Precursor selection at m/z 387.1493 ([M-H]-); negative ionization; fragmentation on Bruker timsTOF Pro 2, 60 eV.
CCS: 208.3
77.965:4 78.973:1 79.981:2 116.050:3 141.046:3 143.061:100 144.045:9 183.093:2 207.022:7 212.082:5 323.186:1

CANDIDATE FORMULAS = C19H24N4O3S (-0.9 ppm), C14H24F4N4O2S (+2.5 ppm), C17H31Cl2FO4 (-4.6 ppm), C15H30ClFN2O4S (-8.5 ppm); 113 CHNOPSFCl formulas within 10 ppm
FORMULA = C19H24N4O3S
SMILES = NS(=O)(=O)c1cccc2c(C(=O)NC3CCN(CC4CC4)CC3)nccc12
